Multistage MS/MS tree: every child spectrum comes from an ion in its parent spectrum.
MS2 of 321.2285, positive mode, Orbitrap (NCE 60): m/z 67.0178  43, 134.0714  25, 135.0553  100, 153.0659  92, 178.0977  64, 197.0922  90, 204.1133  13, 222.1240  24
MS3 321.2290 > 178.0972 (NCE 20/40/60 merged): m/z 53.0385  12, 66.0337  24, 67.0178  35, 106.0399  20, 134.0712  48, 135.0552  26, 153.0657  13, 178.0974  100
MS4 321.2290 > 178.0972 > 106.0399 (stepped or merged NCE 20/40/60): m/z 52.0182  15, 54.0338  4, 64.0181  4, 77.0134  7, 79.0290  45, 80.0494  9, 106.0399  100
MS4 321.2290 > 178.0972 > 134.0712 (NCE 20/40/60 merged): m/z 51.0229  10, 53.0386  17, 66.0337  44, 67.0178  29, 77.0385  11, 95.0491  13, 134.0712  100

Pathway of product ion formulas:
C17H29N4O2+ -(C8H17NO)-> C9H12N3O+ -(C4H8O)-> C5H4N3+
C17H29N4O2+ -(C8H17NO)-> C9H12N3O+ -(C2H4O)-> C7H8N3+
Precursor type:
[M+H]+
Determine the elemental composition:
C17H28N4O2
Identify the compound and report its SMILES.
CC(C)CN1CCN(C(=O)c2n[nH]c3c2CC(C)OC3C)CC1
